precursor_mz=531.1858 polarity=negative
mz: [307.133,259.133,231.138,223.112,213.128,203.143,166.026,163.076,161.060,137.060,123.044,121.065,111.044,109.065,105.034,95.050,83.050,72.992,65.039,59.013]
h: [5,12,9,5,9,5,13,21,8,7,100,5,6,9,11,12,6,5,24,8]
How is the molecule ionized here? [M+HCOO]-
Possible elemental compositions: C19H35O12P (+2.0 ppm), C28H32F2OS2 (+2.7 ppm), C26H30O9 (-2.8 ppm); 158 CHNOPSFCl formulas within 5 ppm
Formula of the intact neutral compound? C26H30O9
Precursor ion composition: C27H31O11-
Identify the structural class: Lipids and lipid-like molecules / Steroids and steroid derivatives
Natural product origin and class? Terpenoids; Triterpenoids
Best-matching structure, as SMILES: CC1(C)OC2CC(=O)OCC23C1C(=O)C(O)C1(C)C3CCC2(C)C(c3ccoc3)OC(=O)C3OC321
What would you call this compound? Rutaevin
In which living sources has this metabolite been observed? Tetradium glabrifolium, Tetradium ruticarpum, among others
MS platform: Orbitrap ID-X
CE: 60% (normalized)
